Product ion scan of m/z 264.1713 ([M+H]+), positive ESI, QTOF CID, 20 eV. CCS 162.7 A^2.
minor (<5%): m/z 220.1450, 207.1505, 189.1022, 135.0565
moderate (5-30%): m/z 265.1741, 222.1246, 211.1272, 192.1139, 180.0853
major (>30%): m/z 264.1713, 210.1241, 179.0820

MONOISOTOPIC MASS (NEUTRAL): 263.1634. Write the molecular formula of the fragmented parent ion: C14H22N3O2+. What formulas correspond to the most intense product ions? 222.1246 C11H16N3O2+; 210.1241 C10H16N3O2+; 192.1139 C10H14N3O+; 179.0820 C9H11N2O2+; 135.0565 C7H7N2O+. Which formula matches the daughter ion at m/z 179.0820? C9H11N2O2+. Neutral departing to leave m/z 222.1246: C3H6. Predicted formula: C14H21N3O2. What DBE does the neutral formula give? 6. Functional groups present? amide, pyrazole. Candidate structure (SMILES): CC1Cc2c(C(=O)N(C)CC3CC3)n[nH]c2C(C)O1.
